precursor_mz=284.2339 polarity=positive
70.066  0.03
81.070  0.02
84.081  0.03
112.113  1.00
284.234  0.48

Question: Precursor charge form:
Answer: [M+H]+
Question: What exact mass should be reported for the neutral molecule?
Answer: 283.2260
Question: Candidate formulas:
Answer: C15H29N3O2 (+2.3 ppm), C8H26FN9O (+7.7 ppm)
Question: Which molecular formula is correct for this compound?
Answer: C15H29N3O2
Question: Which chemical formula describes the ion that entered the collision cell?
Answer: C15H30N3O2+
Question: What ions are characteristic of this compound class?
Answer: 84.081 = tetrahydropyridinium (piperidine type)
Question: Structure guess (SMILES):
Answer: C1(CN2CCN(C(=O)C(C)(C)O)CC2)CCCCN1C
Question: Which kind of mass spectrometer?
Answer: Bruker timsTOF Pro 2
Question: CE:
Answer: 20/40/60 eV combined
Question: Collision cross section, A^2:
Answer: 163.6
